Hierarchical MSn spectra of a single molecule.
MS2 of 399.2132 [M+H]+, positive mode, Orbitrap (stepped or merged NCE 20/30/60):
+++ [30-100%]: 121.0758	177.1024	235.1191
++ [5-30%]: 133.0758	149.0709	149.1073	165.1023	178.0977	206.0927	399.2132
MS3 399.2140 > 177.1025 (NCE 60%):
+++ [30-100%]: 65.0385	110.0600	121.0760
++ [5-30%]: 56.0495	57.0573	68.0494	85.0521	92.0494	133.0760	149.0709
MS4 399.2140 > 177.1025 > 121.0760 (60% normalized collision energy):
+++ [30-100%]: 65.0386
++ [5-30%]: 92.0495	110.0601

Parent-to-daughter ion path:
C20H27N6O3+ -(C10H14N4O2)-> C10H13N2O+ -(C3H4O)-> C7H9N2+
Suggest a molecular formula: C20H26N6O3
Identify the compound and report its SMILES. CN1C(=O)CC(C(=O)NCc2cccnc2N2CCOCC2)C1c1nccn1C
